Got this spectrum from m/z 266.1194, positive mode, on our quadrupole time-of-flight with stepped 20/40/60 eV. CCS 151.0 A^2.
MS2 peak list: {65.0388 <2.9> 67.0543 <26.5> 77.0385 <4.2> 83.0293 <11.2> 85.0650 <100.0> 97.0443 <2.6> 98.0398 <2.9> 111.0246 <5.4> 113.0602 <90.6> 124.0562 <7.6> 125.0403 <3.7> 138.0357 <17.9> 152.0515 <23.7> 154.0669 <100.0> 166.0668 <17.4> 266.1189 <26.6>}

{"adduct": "[M+H]+", "formula": "C14H16FNO3", "smiles": "O=C(C1CCCOC1)N1CCOc2cccc(F)c21", "name": "5-fluoro-4-(oxane-3-carbonyl)-3,4-dihydro-2H-1,4-benzoxazine"}
